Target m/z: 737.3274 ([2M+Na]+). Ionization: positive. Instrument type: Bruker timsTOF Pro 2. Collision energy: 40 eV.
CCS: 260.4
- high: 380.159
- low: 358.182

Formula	C19H23N3O4
Fragments	380.159 C19H23N3NaO4+
Rdbe	10
